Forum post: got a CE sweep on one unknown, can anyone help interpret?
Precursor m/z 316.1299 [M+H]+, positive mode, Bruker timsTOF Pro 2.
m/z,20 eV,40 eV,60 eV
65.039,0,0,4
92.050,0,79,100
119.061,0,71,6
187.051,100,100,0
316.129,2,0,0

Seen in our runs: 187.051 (C10H7N2O2+) tops the low-energy scan, 92.050 (C6H6N+) tops the high-energy scan.
{"fragments": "187.051 C10H7N2O2+, 119.061 C7H7N2+, 92.050 C6H6N+", "formula": "C16H17N3O4", "smiles": "Cc1ccn2c(=O)c(C(=O)N3CCCCC3C(=O)O)cnc2c1", "name": "1-{8-methyl-4-oxo-4H-pyrido[1,2-a]pyrimidine-3-carbonyl}piperidine-2-carboxylic acid"}
